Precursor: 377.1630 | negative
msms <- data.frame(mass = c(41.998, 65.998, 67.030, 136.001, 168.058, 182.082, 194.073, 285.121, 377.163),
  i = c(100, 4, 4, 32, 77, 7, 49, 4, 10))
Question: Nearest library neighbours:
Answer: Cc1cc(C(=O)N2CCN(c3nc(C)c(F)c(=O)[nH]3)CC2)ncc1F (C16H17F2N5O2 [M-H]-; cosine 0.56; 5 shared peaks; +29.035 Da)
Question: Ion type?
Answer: [M-H]-
Question: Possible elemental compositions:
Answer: C18H23FN4O4 (-0.2 ppm), C18H31FO3S2 (+1.1 ppm), C12H24FN8O3P (+2.6 ppm); 45 CHNOPSFCl formulas within 5 ppm
Question: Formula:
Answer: C18H23FN4O4
Question: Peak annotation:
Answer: 194.073 C9H9FN3O-, 182.082 C9H12NO3-, 168.058 C7H7FN3O-, 41.998 CNO-
Question: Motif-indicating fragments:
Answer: 41.998 = cyanate
Question: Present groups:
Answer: amide, piperazine, furan, pyrimidine, aryl fluoride
Question: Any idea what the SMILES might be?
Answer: Cc1nc(N2CCN(C(=O)c3ccc(COC(C)C)o3)CC2)[nH]c(=O)c1F
Question: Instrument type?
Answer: Orbitrap ID-X
Question: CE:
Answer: NCE 45
